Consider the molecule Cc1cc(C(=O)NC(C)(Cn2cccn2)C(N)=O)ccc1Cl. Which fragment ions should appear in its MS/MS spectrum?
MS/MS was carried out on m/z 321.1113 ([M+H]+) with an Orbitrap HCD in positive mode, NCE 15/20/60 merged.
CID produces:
'89.0385': 25 "C7H5+"; '125.0152': 273 "C7H6Cl+"; '143.0259': 117; '152.0262': 97 "C8H7ClN+"; '153.0102': 999 "C8H6ClO+"; '153.0465': 50; '180.0577': 91 "C10H11ClN+"; '208.0527': 153 "C11H11ClNO+"; '253.0742': 71 "C12H14ClN2O2+"; '276.0903': 702 "C14H15ClN3O+"; '304.0852': 592 "C15H15ClN3O2+"; '321.1117': 43 "C15H18ClN4O2+"
